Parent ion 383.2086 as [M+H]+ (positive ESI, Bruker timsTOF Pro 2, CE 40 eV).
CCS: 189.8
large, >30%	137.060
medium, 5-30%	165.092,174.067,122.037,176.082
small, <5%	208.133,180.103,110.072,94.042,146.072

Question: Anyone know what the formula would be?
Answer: C21H26N4O3
Question: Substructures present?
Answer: amide, methoxy, benzene ring, pyrazole, pyrimidine
Question: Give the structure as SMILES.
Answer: c1(C)cc2ncc(C(=O)N(CC)Cc3ccc(OCC)c(OC)c3)c(C)n2n1
